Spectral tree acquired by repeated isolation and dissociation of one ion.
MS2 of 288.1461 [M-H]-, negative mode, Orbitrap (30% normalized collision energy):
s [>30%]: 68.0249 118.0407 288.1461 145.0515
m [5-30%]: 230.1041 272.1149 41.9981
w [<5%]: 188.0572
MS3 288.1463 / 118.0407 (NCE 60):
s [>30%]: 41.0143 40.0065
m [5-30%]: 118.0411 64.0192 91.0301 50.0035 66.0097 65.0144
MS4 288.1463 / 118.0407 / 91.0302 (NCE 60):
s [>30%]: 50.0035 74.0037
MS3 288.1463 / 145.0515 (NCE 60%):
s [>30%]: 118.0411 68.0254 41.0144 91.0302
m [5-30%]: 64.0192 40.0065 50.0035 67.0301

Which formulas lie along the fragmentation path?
C14H18N5O2-, minus C7H13NO2 gives C7H5N4-
FORMULA	C14H19N5O2
SMILES	n1cnn(-c2ccc(C(=O)NC(C)(C)C(C)(C)O)cn2)c1
NAME	N-(3-hydroxy-2,3-dimethylbutan-2-yl)-6-(1H-1,2,4-triazol-1-yl)pyridine-3-carboxamide
